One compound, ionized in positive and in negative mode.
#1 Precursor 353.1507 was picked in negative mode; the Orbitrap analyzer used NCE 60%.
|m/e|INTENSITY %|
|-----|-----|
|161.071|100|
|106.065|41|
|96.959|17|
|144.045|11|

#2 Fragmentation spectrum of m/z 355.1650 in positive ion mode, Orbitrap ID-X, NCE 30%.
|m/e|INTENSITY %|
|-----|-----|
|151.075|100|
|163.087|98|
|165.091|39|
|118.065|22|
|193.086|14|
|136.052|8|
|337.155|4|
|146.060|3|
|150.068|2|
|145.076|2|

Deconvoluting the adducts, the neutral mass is 354.1580 from 353.1507 as [M-H]-, 354.1577 from 355.1650 as [M+H]+.
formula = C20H22N2O4
fragments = from the [M-H]- precursor, 144.045 C9H6NO-
smiles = COc1cccc(CCC(=O)NC2Cc3ccccc3NC2=O)c1OC
